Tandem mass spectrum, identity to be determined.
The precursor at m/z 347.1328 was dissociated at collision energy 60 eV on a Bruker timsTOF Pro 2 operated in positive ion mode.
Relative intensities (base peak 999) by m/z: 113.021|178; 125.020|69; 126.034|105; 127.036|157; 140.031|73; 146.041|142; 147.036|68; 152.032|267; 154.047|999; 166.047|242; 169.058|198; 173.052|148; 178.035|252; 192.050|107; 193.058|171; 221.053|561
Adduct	[M+H]+
Formula	C17H16F2N4O2
Smiles	Cc1cc(CN(C)C(=O)c2cnn(-c3ccc(F)cc3F)c2C)no1
